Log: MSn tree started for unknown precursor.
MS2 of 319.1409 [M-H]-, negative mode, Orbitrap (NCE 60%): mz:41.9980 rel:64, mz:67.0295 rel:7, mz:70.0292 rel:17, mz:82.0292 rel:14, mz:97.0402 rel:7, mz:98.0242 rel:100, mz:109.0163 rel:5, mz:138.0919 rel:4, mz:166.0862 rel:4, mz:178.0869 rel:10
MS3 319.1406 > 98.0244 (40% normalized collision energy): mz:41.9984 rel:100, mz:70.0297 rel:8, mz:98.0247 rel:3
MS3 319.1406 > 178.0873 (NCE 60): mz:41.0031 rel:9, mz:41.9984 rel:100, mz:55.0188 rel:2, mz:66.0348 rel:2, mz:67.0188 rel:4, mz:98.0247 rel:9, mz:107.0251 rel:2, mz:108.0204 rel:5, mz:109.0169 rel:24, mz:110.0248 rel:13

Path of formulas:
C15H19N4O4- -(C11H15N3O2)-> C4H4NO2-
C15H19N4O4- -(C5H7N3O2)-> C10H12NO2-
FORMULA	C15H20N4O4
SMILES	O=C(O)Cn1cc(NC(=O)C2CC(=O)N(C3CCCC3)C2)cn1
